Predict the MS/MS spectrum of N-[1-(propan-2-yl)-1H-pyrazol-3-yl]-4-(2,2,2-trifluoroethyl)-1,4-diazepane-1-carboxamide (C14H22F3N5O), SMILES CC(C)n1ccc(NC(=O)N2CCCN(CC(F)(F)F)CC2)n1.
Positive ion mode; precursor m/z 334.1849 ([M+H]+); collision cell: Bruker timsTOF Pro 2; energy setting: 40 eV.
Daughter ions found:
mz,intensity,formula
82.0413,24,
110.0358,999,C4H4N3O+
126.0534,22,C4H7F3N+
140.0690,64,C5H9F3N+
152.0826,390,C7H10N3O+
155.0798,46,C5H10F3N2+
183.1114,205,C7H14F3N2+
